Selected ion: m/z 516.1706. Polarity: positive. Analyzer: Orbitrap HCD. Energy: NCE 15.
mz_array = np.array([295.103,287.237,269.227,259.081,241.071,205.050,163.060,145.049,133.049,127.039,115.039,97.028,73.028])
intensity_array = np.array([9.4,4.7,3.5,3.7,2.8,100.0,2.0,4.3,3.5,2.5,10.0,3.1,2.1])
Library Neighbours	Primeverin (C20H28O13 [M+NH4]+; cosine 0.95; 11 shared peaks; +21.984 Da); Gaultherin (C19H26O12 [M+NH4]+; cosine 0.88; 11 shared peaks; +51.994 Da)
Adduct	[M+NH4]+
Formula	C22H26O13
Fragments	295.103 C11H19O9+, 259.081 C11H15O7+, 205.050 C11H9O4+, 145.049 C6H9O4+, 115.039 C5H7O3+
Class	Organooxygen compounds / Carbohydrates and carbohydrate conjugates
Smiles	O=C(O)c1cc(OC2OC(COC3OCC(O)C(O)C3O)C(O)C(O)C2O)c2ccccc2c1O
